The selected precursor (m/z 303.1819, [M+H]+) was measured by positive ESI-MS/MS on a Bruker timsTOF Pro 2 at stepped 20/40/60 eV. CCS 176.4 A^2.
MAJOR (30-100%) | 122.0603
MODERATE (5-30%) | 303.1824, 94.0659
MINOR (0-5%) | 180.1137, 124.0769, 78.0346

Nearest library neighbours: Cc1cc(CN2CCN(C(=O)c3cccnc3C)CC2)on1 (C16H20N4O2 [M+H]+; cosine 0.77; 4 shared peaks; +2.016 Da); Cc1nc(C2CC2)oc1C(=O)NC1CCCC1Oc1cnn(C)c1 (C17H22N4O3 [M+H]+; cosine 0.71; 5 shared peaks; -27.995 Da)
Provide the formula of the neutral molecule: C16H22N4O2
Propose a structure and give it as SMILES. COc1ccc(CN2CC(CO)C(c3cnn(C)c3)C2)cn1
